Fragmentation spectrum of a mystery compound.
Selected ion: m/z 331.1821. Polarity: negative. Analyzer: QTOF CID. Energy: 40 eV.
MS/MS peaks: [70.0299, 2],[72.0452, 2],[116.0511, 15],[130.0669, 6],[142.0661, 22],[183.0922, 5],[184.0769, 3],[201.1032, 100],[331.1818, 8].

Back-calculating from [M-H]-, 331.1821 + 1.0073 yields a neutral mass of 332.1894 Da.
Tolerance 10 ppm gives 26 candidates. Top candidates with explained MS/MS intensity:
C22H24N2O +1.5 ppm, 100%
C19H25FN2O2 -1.9 ppm, 100%
C19H28N2OS -8.6 ppm, 100%
Rather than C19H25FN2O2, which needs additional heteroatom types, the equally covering C22H24N2O is selected (+1.5 ppm, RDBE 12).
Major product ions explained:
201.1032 C12H13N2O-, loss of C10H10
184.0769 C12H10NO-, loss of C10H13N
183.0922 C12H11N2-, loss of C10H12O
142.0661 C10H8N-, loss of C12H15NO
130.0669 C9H8N-, loss of C13H15NO
116.0511 C8H6N-, loss of C14H17NO
Answer: C22H24N2O, O=C(CCCc1c[nH]c2ccccc12)NC1CCCc2ccccc21
